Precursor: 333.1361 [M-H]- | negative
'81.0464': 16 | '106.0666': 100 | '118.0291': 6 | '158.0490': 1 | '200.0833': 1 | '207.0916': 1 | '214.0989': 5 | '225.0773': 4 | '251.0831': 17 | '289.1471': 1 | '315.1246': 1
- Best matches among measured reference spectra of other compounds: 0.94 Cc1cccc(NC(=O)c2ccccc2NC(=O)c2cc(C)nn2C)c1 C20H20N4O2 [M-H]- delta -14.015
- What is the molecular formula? C19H18N4O2
- SMILES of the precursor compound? Cc1cccc(NC(=O)c2ccccc2NC(=O)c2cncn2C)c1
- Known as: 1-methyl-N-{2-[(3-methylphenyl)carbamoyl]phenyl}-1H-imidazole-5-carboxamide
- Instrument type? Bruker timsTOF Pro 2
- CE: 40 eV
- Collision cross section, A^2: 180.2
